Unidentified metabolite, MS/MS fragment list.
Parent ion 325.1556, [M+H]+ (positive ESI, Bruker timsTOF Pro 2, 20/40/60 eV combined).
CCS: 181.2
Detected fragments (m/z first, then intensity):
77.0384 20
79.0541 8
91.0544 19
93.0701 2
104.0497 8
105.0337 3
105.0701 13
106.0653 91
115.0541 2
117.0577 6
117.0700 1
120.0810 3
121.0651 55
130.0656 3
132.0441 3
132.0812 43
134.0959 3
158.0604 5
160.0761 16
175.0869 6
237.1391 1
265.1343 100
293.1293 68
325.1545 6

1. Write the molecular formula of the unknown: C19H20N2O3
2. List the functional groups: amide; lactam; methoxy; benzene ring
3. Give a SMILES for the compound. COC(C(=O)NC1CCN(c2ccccc2)C1=O)c1ccccc1
